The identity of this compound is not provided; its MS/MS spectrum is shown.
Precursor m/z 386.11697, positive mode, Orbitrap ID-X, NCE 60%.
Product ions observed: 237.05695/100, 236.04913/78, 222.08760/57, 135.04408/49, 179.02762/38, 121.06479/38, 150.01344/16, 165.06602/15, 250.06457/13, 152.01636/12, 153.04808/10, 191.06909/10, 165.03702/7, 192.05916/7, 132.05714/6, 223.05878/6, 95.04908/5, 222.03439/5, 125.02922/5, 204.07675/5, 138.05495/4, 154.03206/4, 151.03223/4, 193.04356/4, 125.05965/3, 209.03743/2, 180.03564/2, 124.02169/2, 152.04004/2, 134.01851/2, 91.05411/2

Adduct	[M+H]+
Neutral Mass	385.1096
Diagnostic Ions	135.04408 = methylenedioxybenzyl or methoxybenzoyl
Formula	C19H19N3O4S
Smiles	COc1ccc(C(=O)CSc2c(C)cnc3c2c(=O)n(C)c(=O)n3C)cc1
